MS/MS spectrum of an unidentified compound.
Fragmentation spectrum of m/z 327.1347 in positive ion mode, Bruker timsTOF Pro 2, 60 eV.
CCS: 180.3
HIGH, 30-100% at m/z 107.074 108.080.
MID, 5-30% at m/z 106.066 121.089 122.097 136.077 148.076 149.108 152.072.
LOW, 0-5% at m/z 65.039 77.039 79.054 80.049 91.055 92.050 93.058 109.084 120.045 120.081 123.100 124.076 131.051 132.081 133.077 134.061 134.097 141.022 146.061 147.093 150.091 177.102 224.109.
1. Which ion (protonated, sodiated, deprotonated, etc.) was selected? [M+H]+
2. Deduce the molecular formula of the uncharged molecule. C18H18N2O4
3. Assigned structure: c1(C(=O)N2CCOc3ccccc3C2C(=O)O)cc(C)nc(C)c1
